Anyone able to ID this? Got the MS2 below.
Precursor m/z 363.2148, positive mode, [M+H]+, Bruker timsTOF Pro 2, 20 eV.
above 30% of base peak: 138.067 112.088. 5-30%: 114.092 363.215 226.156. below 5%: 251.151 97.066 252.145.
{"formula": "C17H26N6O3", "smiles": "Cc1cc(NC(=O)NC(c2nc(C(C)C)no2)C2CCOCC2)nn1C"}
